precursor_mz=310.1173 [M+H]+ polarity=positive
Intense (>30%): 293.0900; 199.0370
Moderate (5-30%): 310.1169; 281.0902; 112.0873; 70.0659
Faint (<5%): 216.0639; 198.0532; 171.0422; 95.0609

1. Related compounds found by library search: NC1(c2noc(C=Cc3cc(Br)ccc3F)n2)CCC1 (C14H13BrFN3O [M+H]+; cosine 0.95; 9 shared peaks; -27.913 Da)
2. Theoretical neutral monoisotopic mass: 309.1089
3. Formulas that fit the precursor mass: C9H19N5O5S (-2.2 ppm), C10H20FN5OS2 (+2.2 ppm), C15H14F3N3O (+3.6 ppm), C14H25Cl2NS (+5.0 ppm), C12H21ClFN3OS (+7.2 ppm); 39 CHNOPSFCl formulas within 10 ppm
4. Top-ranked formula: C15H14F3N3O
5. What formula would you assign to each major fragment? 293.0900 C15H12F3N2O+, 281.0902 C14H12F3N2O+, 70.0659 C4H8N+
6. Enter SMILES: NC1(c2noc(C=Cc3ccc(C(F)(F)F)cc3)n2)CCC1
7. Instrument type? Bruker timsTOF Pro 2
8. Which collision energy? 20 eV
